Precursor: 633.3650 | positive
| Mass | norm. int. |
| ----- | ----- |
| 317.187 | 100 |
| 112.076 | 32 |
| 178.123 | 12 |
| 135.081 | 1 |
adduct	[2M+H]+
formula	C18H24N2O3
smiles	COc1ccc2c(c1)N(C(=O)C1CCCC(=O)N1C)CCCC2
name	6-(8-methoxy-2,3,4,5-tetrahydro-1H-1-benzazepine-1-carbonyl)-1-methylpiperidin-2-one
instrument	Bruker timsTOF Pro 2
collision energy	40 eV
ccs	267.0
